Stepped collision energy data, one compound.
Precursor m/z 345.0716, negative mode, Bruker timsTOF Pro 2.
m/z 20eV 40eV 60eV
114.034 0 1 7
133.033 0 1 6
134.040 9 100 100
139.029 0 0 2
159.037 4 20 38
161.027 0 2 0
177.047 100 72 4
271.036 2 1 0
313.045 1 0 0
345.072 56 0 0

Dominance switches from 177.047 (C9H6FN2O-) to 134.040 (C8H5FN-) across the collision energy range.
- Ion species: [M-H]-
- Label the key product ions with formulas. 177.047 C9H6FN2O-; 159.037 C9H4FN2-; 134.040 C8H5FN-
- Empirical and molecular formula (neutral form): C17H15FN2O3S
- What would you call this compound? methyl 3-[(5-fluoro-1H-indol-3-yl)formamido]-3-(thiophen-2-yl)propanoate
- 2D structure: COC(=O)CC(NC(=O)c1c[nH]c2ccc(F)cc12)c1cccs1
